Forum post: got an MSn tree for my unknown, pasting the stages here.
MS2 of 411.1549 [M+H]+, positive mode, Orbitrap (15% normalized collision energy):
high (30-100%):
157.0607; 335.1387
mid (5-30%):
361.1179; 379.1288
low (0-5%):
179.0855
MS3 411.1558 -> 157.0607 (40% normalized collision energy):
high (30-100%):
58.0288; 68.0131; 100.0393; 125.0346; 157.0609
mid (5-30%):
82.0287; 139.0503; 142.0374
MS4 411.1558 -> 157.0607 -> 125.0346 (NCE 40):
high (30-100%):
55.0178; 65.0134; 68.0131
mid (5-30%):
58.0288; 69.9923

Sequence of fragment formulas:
C22H23N2O6+ -(C16H14O3)-> C6H9N2O3+ -(CH4O)-> C5H5N2O2+
Suggest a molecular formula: C22H22N2O6
Name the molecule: Darusentan
Compound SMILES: n1c(OC)cc(OC)nc1OC(C(=O)O)C(OC)(c1ccccc1)c1ccccc1
